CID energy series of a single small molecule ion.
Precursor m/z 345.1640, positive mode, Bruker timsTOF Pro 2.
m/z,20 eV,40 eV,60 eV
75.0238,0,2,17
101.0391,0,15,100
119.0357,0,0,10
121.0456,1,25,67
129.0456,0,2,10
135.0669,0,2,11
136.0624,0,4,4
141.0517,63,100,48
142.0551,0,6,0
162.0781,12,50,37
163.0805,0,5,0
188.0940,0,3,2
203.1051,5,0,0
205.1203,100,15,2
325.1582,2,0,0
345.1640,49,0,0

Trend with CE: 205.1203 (C9H13N6+) dominant early, 101.0391 (C8H5+) dominant late.
Question: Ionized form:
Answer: [M+H]+
Question: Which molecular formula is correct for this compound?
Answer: C17H18F2N6
Question: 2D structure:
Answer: CC(c1ccc(F)cc1F)N1CCN(c2ncnc3nc[nH]c23)CC1
Question: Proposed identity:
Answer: 6-{4-[1-(2,4-difluorophenyl)ethyl]piperazin-1-yl}-7H-purine
